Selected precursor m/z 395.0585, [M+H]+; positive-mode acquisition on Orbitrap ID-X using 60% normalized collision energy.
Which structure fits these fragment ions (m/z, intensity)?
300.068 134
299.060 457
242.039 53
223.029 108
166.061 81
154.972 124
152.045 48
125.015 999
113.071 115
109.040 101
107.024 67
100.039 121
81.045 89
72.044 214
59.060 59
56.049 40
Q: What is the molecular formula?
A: C16H15ClN4O4S
Q: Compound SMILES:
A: COC(=O)Cn1c(Sc2cccc(Cl)c2)nc2c(=O)n(C)c(=O)n(C)c21
